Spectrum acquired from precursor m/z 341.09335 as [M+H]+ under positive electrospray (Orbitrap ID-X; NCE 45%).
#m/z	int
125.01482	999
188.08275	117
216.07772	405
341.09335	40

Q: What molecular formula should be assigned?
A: C20H17ClO3
Q: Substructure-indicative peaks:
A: 125.01482 = chlorobenzyl
Q: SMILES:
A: O=c1oc2cc(OCc3ccccc3Cl)ccc2c2c1CCCC2
